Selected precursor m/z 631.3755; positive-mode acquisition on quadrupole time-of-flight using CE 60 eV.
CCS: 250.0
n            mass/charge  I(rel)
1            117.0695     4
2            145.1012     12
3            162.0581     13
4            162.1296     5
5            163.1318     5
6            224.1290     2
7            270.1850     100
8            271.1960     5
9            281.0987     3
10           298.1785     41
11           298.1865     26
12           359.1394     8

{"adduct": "[2M+H]+", "formula": "C19H25NO3", "precursor_ion": "C38H51N2O6+", "smiles": "O=C(O)C1CCC(C(=O)N2CCC(Cc3ccccc3)C2)CC1"}
